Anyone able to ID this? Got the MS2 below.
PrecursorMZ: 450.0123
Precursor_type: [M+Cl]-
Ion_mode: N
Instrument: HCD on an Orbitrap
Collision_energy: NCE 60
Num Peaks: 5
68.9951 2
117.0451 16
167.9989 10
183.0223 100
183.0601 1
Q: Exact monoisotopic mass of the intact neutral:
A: 415.0427
Q: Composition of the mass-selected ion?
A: C16H18Cl2N3O4S2-
Q: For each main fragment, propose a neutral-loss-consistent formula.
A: 117.0451 C7H5N2-
Q: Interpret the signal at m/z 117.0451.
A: C7H5N2-
Q: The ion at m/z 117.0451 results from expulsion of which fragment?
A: C9H13Cl2NO4S2
Q: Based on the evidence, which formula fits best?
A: C16H18ClN3O4S2
Q: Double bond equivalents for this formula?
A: 9
Q: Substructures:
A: aniline nitrogen, sulfonamide, benzene ring, aryl chloride
Q: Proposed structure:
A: CN1c2ccccc2N(CCNS(=O)(=O)Cc2ccc(Cl)cc2)S1(=O)=O
